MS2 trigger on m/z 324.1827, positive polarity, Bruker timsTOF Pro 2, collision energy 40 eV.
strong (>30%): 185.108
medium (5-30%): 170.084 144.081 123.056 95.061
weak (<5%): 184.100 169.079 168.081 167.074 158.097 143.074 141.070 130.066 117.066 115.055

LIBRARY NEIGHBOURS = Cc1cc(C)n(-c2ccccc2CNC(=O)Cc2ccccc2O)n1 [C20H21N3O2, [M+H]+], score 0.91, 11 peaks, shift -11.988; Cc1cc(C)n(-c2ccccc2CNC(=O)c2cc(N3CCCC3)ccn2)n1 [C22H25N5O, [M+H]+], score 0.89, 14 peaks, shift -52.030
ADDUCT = [M+H]+
CANDIDATE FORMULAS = C15H22FN5O2 (-1.0 ppm), C18H21N5O (+2.5 ppm), C12H23F2N5O3 (-4.6 ppm), C11H26N5O4P (+9.8 ppm); 22 CHNOPSFCl formulas within 10 ppm
FORMULA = C18H21N5O
SMILES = Cc1cc(C)n(-c2ccccc2CNC(=O)Cc2cc(C)[nH]n2)n1
